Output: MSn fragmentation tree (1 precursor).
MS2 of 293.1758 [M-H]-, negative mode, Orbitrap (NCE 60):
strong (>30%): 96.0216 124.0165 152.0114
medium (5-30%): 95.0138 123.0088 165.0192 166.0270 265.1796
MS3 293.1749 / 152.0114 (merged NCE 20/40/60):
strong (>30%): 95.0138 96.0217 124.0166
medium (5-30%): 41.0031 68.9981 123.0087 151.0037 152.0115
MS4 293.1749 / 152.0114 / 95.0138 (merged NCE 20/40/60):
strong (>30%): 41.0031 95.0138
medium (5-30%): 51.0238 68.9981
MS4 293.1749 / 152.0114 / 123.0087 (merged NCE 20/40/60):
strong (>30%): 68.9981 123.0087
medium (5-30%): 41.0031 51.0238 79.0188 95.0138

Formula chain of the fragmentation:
C17H25O4-, minus C10H21 gives C7H4O4-, minus C2HO2 gives C5H3O2-
C17H25O4-, minus C10H21 gives C7H4O4-, minus CHO gives C6H3O3-
FORMULA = C17H26O4
CLASS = Organooxygen compounds / Carbonyl compounds
NP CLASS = Polyketides > Aromatic polyketides > Benzoquinones
SMILES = CCCCCCCCCCCC1=C(O)C(=O)C=C(O)C1=O
NAME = Embelin
MAIN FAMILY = Primulaceae
